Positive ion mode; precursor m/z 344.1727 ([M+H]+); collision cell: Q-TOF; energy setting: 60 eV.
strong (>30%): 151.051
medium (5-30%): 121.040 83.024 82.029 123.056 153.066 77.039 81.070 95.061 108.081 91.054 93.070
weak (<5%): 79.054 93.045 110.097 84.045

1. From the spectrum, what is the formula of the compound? C17H21N5O3
2. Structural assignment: COc1nc(C)ncc1C(=O)N1CC2CCCC2(c2nc(C)no2)C1
